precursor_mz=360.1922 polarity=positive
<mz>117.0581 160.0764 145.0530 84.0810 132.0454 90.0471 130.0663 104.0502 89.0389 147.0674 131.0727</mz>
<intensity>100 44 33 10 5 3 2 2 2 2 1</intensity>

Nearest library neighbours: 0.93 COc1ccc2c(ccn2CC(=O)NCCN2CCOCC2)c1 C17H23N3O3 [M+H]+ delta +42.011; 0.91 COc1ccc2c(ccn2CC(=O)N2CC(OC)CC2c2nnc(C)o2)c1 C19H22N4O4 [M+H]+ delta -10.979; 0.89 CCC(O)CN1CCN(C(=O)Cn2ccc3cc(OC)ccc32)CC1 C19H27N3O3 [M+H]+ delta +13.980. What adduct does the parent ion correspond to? [M+H]+. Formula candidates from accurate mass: C19H25N3O4 (+1.2 ppm), C14H26ClN7O2 (+3.5 ppm), C11H30ClN7O2S (-5.8 ppm), C19H25F4NO (-6.4 ppm), C14H31F2N3OS2 (-7.6 ppm); 49 CHNOPSFCl formulas within 10 ppm. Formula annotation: C19H25N3O4. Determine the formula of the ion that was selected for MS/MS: C19H26N3O4+. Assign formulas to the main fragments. 160.0764 C10H10NO+; 145.0530 C9H7NO+; 132.0454 C8H6NO+; 117.0581 C8H7N+; 84.0810 C5H10N+. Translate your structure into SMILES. C(=O)(OCC)N1CCC(NC(=O)Cn2ccc3cc(OC)ccc32)CC1. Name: ethyl 4-[2-(5-methoxy-1H-indol-1-yl)acetamido]piperidine-1-carboxylate. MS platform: Bruker timsTOF Pro 2. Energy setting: 60 eV. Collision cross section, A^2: 189.9.
